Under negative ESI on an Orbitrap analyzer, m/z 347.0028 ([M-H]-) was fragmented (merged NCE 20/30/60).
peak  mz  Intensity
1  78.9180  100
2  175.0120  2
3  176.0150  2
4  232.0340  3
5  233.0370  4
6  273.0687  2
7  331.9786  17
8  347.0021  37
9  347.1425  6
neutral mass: 348.0110
formula: C15H13BrN2O3
fragments: 331.9786 C14H9BrN2O3-; 78.9180 Br-
smiles: COc1cc(C=Nc2oc(C)c(C)c2C#N)cc(Br)c1O
